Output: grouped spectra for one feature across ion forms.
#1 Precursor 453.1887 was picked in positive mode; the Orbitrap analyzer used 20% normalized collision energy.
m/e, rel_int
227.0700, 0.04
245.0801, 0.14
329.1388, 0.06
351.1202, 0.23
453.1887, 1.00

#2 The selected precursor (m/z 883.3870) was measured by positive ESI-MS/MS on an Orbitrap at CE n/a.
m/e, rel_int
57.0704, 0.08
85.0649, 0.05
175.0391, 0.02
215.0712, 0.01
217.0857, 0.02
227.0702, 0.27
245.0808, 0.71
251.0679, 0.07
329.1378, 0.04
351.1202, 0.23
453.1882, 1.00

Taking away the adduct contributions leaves 430.1995 from 453.1887 as [M+Na]+, 430.1989 from 883.3870 as [2M+Na]+.
formula: C24H30O7
fragments: from the [M+Na]+ precursor, 351.1202 C19H20NaO5+; 329.1388 C19H21O5+; 245.0801 C14H13O4+; 227.0700 C14H11O3+
np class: Shikimates and Phenylpropanoids > Coumarins
smiles: CC(C)CC(=O)OC1c2c(ccc3ccc(=O)oc23)OC(C)(C)C1OC(=O)CC(C)C
